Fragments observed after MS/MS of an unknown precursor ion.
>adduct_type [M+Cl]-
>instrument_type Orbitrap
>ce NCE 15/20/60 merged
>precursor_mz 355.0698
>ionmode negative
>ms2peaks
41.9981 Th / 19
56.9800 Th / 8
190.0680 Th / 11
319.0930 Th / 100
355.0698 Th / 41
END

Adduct [M+Cl]- -> M = 355.0698 - 34.9694 = 320.1004 Da
Mass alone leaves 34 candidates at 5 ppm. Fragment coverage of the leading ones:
C13H18F2N2O3S -0.7 ppm, 100%
C8H19ClF2N6OS +2.0 ppm, 100%
C7H19F2N6O2PS +2.5 ppm, 100%
C16H17FN2O2S +2.9 ppm, 100%
Fragment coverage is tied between C13H18F2N2O3S and C16H17FN2O2S; the assignment is C13H18F2N2O3S (-0.7 ppm, RDBE 5).
Fragment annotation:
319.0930 C13H17F2N2O3S-, loss of hydrogen chloride (ClH)
190.0680 C8H10F2NO2-, loss of C5H8ClNOS
41.9981 CNO-, loss of C12H18ClF2NO2S; cyanate
These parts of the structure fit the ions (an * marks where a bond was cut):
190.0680 *C(=O)NCC1(O)CCC(F)(F)CC1
The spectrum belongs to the C13H18F2N2O3S compound COCc1ncc(C(=O)NCC2(O)CCC(F)(F)CC2)s1.
